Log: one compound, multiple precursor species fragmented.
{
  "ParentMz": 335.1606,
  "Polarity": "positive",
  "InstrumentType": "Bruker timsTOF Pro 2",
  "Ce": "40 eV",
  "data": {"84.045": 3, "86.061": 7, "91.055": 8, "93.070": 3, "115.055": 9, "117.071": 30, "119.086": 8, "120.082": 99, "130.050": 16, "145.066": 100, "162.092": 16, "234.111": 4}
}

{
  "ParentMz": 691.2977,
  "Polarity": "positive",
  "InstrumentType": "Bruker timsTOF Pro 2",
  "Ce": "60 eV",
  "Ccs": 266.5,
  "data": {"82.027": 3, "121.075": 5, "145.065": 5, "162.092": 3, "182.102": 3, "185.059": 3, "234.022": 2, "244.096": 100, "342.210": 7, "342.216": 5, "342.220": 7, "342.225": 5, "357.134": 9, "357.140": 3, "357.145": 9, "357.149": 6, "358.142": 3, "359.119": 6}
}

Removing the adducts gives 334.1533 from 335.1606 as [M+H]+, 334.1542 from 691.2977 as [2M+Na]+.
FORMULA: C17H22N2O5
FRAGMENTS: from the [M+H]+ precursor, 162.092 C10H12NO+, 145.066 C10H9O+, 130.050 C5H8NO3+, 120.082 C8H10N+, 117.071 C9H9+
SMILES: C1(C(=O)O)COCCN1C(=O)CC(NC(C)=O)c1ccc(C)cc1
NAME: 4-[3-acetamido-3-(4-methylphenyl)propanoyl]morpholine-3-carboxylic acid
